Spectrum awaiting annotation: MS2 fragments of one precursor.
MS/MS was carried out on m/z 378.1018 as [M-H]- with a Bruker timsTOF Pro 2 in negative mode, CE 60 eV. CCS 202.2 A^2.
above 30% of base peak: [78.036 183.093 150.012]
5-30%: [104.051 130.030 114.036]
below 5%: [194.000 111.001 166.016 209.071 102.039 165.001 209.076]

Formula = C21H18ClN3O2
Name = 2-[(3-chlorophenyl)formamido]-N-{4-[(pyridin-4-yl)methyl]phenyl}acetamide
Smiles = O=C(CNC(=O)c1cccc(Cl)c1)Nc1ccc(Cc2ccncc2)cc1
